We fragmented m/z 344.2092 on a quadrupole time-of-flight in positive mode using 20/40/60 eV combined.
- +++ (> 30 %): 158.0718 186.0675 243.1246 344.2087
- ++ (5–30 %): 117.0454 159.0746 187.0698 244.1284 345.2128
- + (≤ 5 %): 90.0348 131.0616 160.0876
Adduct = [M+H]+
Formula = C18H25N5O2
Fragments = 243.1246 C13H15N4O+; 186.0675 C10H8N3O+; 160.0876 C9H10N3+; 158.0718 C9H8N3+; 90.0348 C6H4N+
Smiles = Cc1nc(-c2cccc(C(=O)NCC(C)N3CCOCC3C)c2)n[nH]1
